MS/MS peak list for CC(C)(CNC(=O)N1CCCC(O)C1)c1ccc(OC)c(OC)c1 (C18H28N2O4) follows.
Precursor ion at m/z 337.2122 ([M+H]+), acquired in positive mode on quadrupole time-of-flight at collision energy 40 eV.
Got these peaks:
strong (>30%): 84.081 [C5H10N+] 102.092 [C5H12NO+] 151.076
medium (5-30%): 85.065 [C5H9O+] 124.053 [C7H8O2+] 128.071 [C6H10NO2+] 136.053 [C8H8O2+] 138.068 [C8H10O2+] 139.075 [C8H11O2+] 145.098 [C6H13N2O2+] 165.092 [C10H13O2+] 193.123 [C12H17O2+]
